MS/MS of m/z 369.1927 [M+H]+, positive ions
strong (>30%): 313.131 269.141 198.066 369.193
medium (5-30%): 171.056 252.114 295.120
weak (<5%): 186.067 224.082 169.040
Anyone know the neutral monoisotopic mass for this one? 368.1848. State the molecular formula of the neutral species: C20H24N4O3. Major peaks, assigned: 313.131 C16H17N4O3+; 269.141 C15H17N4O+; 198.066 C11H8N3O+. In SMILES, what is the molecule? c12ccccc1c1ncnc(N3CCC(NC(=O)OC(C)(C)C)CC3)c1o2. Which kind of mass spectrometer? Bruker timsTOF Pro 2. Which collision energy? 20/40/60 eV combined. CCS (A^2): 196.8.
